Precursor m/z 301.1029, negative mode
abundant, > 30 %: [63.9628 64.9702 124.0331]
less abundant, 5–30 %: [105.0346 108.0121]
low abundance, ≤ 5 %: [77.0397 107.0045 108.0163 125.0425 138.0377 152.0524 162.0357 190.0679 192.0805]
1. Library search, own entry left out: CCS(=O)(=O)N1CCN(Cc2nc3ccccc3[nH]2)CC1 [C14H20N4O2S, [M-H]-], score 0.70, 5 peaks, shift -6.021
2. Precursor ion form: [M-H]-
3. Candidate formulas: C13H19FN2O3S (+0.4 ppm), C15H23ClO2S (-1.8 ppm), C13H22N2O2S2 (-6.9 ppm); 50 CHNOPSFCl formulas within 10 ppm
4. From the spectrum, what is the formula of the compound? C13H19FN2O3S
5. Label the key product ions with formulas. 124.0331 C7H5FO-, 108.0121 C2H6NO2S-, 105.0346 C7H5O-, 64.9702 HO2S-, 63.9628 O2S-
6. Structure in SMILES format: CCNS(=O)(=O)C1CCN(Cc2cc(O)cc(F)c2)C1
7. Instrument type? Bruker timsTOF Pro 2
8. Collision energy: 60 eV
9. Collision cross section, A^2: 162.3
